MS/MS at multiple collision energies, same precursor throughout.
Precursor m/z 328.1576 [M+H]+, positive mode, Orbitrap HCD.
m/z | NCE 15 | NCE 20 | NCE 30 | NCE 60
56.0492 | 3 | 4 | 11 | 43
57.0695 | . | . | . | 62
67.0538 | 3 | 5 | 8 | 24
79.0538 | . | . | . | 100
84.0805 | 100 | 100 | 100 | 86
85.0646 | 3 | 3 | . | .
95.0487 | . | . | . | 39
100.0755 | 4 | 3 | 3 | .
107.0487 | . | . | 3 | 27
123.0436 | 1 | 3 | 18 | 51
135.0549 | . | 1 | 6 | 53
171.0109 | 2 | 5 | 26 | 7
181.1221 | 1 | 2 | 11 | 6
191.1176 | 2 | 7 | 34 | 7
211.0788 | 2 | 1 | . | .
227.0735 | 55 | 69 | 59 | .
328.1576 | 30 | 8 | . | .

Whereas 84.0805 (C5H10N+) is the most intense fragment under gentle conditions, 79.0538 (C6H7+) prevails under harsh ones.
Q: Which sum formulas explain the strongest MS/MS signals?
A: 227.0735 C11H15O3S+; 171.0109 C7H7O3S+; 107.0487 C7H7O+; 84.0805 C5H10N+; 79.0538 C6H7+; 67.0538 C5H7+; 57.0695 C4H9+; 56.0492 C3H6N+
Q: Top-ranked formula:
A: C16H25NO4S
Q: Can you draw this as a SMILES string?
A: CCCCOc1ccc(S(=O)(=O)NCC2CCCO2)cc1C
Q: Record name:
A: [(4-butoxy-3-methylphenyl)sulfonyl](oxolan-2-ylmethyl)amine
